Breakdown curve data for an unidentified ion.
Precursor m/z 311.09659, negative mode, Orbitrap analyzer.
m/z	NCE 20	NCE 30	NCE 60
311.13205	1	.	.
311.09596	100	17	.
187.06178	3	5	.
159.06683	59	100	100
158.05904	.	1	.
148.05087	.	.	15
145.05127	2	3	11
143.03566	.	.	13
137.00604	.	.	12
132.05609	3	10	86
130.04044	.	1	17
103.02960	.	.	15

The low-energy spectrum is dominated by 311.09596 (C16H15N4OS-), the high-energy spectrum by 159.06683 (C8H7N4-).
{"adduct": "[M-H]-", "formula": "C16H16N4OS", "smiles": "CSc1ccc(C(O)CNc2ncnc3ncccc23)cc1"}
